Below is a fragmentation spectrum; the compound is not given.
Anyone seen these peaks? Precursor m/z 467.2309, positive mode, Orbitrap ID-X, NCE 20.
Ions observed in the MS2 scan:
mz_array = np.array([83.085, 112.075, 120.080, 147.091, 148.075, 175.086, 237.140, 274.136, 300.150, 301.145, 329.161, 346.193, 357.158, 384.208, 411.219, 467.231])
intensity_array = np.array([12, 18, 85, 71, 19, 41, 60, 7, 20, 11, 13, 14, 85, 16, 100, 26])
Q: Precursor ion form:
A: [M+H]+
Q: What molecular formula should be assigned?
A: C23H27FN8O2
Q: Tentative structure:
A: O=C(Nc1ccc(F)c(NC(=O)C2CCCCC2)c1)C1CCN(c2ccc3nnnn3n2)CC1
